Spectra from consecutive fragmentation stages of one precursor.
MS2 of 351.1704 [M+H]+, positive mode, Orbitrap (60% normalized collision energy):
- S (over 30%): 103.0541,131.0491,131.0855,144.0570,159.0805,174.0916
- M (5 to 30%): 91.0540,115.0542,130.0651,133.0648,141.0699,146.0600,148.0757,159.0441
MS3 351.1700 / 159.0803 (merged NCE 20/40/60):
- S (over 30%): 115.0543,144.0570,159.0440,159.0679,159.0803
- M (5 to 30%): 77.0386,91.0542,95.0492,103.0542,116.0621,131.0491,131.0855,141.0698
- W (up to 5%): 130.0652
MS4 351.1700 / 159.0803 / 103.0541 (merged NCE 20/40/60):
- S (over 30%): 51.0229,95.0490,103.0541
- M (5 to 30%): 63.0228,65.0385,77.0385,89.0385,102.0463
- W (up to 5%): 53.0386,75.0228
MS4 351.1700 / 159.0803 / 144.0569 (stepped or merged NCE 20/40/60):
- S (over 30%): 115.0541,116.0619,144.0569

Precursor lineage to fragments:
C21H23N2O3+, minus C10H12N2O2 gives C11H11O+, minus C3H4O gives C8H7+
C21H23N2O3+, minus C10H12N2O2 gives C11H11O+, minus CH3 gives C10H8O+
FORMULA	C21H22N2O3
SMILES	NC(=O)c1ccccc1CCC(=O)N1Cc2ccc(O)cc2C2(CC2)C1
